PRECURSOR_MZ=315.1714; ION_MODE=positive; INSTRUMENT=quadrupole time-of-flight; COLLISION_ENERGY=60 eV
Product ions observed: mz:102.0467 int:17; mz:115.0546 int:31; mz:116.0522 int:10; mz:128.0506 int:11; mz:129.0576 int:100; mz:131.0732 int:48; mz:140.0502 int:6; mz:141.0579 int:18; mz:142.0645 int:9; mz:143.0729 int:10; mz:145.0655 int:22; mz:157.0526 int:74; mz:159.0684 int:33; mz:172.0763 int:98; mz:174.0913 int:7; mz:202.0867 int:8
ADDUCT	[M+H]+
FORMULA	C18H22N2O3
SMILES	COc1ccc2nc(C)c(C(=O)N(CCO)CC3CC3)cc2c1
